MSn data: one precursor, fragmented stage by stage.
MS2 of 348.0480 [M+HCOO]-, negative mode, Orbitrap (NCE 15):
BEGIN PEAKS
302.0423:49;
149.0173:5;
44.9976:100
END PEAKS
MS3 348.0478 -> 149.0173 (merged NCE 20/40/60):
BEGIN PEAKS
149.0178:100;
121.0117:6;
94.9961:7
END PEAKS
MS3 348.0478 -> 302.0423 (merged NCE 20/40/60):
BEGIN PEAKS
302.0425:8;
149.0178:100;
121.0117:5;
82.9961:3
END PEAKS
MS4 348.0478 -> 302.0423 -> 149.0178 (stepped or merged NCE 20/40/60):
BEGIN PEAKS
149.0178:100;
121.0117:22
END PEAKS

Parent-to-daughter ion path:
C15H14N3O3S2- -(C8H9NO3S)-> C7H5N2S-
C15H14N3O3S2- -(CH2O2)-> C14H12N3OS2- -(C7H7NOS)-> C7H5N2S-
formula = C14H13N3OS2
smiles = O=C(NCCn1ccc(-c2ccsc2)n1)c1ccsc1
